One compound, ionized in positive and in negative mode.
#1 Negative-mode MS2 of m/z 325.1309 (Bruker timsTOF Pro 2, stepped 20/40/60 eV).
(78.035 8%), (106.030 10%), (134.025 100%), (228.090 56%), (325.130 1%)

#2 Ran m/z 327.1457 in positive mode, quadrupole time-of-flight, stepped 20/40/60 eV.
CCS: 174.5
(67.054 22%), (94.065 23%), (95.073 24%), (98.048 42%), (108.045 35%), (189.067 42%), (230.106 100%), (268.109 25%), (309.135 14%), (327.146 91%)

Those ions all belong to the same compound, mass 326.1382 from 325.1309 as [M-H]-; 326.1384 from 327.1457 as [M+H]+.
1. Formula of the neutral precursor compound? C17H18N4O3
2. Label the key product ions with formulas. from the [M-H]- precursor, 228.090 C13H12N2O2-; 134.025 C7H4NO2-; 106.030 C6H4NO-; 78.035 C5H4N-
3. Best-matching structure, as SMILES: C(#N)C1(C(=O)Nc2ccc(OCc3nnc(C)o3)cc2)CCCC1
